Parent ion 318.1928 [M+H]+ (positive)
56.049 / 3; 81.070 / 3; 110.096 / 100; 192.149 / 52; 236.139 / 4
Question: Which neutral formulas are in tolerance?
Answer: C16H23N5O2 (+1.1 ppm), C11H26F3N5S (-1.8 ppm), C13H24FN5O3 (-2.5 ppm), C11H24ClN9 (+3.8 ppm), C15H28ClN3O2 (-4.7 ppm); 9 CHNOPSFCl formulas within 5 ppm
Question: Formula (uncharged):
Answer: C16H23N5O2
Question: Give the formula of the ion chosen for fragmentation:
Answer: C16H24N5O2+
Question: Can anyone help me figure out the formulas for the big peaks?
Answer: 236.139 C12H18N3O2+, 192.149 C11H18N3+, 110.096 C7H12N+
Question: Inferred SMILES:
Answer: COc1cnc(OC2CCN(CCn3cc(C)cn3)CC2)nc1
Question: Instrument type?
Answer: Orbitrap ID-X
Question: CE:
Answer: 30% (normalized)
